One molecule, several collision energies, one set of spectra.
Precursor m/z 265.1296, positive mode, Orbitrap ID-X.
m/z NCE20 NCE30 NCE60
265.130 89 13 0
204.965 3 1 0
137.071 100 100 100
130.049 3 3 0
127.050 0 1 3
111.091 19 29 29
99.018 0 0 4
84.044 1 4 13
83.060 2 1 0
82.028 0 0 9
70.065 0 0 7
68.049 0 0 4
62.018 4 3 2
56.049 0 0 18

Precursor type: [M+H]+. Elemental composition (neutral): C12H16N4O3. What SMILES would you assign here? Cc1nn(C)c(C)c1C(=O)NC1CCC(=O)NC1=O.
